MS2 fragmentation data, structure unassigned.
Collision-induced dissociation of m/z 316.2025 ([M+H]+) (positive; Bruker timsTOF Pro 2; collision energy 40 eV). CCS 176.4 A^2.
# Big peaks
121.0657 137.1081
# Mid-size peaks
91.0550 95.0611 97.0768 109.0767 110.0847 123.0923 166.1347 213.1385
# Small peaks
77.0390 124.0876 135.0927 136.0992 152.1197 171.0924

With [M+H]+ as the ion type, we get M = 316.2025 - 1.0073 = 315.1952.
Even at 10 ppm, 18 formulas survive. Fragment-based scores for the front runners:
C18H25N3O2 +1.7 ppm, 100%
C15H26FN3O3 -1.9 ppm, 95%
C13H26ClN7 +4.4 ppm, 95%
C11H22FN9O +6.6 ppm, 98%
C15H29N3O2S -9.0 ppm, 95%
Coverage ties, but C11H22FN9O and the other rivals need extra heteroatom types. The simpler C18H25N3O2 is right (+1.7 ppm; RDBE 8).
The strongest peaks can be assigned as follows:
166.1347 C9H16N3+, loss of C9H10O2
137.1081 C8H13N2+, loss of C10H13NO2
123.0923 C7H11N2+, loss of C11H15NO2
121.0657 C8H9O+, loss of C10H17N3O
110.0847 C6H10N2+, loss of C12H16NO2
109.0767 C6H9N2+, loss of C12H17NO2
97.0768 C5H9N2+, loss of C13H17NO2
95.0611 C5H7N2+, loss of C13H19NO2
91.0550 C7H7+, loss of C11H19N3O2; benzyl/tropylium
Substructure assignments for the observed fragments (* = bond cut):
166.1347 *N(C)Cc1cn(C)nc1C(C)C
137.1081 *Cc1cn(C)nc1C(C)C
123.0923 *c1cn(C)nc1C(C)C
121.0657 *C(OC)c1ccccc1
Final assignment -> (2R)-2-methoxy-N-methyl-N-{[1-methyl-3-(propan-2-yl)-1H-pyrazol-4-yl]methyl}-2-phenylacetamide, C18H25N3O2, COC(C(=O)N(C)Cc1cn(C)nc1C(C)C)c1ccccc1
